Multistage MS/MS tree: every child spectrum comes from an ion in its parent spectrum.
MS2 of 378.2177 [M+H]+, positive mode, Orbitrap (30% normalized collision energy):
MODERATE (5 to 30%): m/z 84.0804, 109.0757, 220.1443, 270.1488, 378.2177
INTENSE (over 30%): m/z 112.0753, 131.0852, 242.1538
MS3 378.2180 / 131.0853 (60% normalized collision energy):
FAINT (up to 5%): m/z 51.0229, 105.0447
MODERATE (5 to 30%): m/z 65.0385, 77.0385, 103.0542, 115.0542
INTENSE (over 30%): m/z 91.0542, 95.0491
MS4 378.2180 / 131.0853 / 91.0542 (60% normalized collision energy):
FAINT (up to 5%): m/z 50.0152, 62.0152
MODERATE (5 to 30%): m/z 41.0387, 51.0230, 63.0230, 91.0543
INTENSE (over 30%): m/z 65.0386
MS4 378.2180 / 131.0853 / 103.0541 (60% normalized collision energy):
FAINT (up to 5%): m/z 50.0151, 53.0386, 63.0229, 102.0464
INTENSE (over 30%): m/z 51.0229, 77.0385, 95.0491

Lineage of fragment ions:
C23H28N3O2+, minus C13H17N3O2 gives C10H11+, minus C3H4 gives C7H7+
C23H28N3O2+, minus C13H17N3O2 gives C10H11+, minus C2H4 gives C8H7+
formula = C23H27N3O2
smiles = Cc1ccc(NC(=O)C2CCCN(C(=O)C3(c4ccccc4)CCC3)C2)nc1
